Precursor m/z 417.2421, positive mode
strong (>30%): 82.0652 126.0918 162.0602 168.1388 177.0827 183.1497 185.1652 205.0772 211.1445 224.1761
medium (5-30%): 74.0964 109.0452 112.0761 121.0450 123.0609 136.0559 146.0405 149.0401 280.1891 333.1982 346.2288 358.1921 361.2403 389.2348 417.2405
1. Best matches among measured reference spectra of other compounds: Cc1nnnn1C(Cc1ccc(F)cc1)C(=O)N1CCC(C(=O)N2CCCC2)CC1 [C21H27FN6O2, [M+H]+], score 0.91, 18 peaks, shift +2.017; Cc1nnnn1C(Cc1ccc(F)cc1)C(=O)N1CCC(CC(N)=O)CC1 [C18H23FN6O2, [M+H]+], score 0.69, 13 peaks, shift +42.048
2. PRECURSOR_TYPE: [M+H]+
3. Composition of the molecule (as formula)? C21H29FN6O2
4. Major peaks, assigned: 211.1445 C11H19N2O2+, 185.1652 C10H21N2O+, 183.1497 C10H19N2O+, 168.1388 C10H18NO+, 149.0401 C9H6FO+, 126.0918 C7H12NO+, 112.0761 C6H10NO+, 82.0652 C5H8N+
5. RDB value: 10
6. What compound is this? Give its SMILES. CC(C)N(C)C(=O)C1CCN(C(=O)C(Cc2ccc(F)cc2)n2nnnc2C)CC1
7. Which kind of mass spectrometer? Bruker timsTOF Pro 2
8. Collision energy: 20/40/60 eV combined
9. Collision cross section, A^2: 198.3
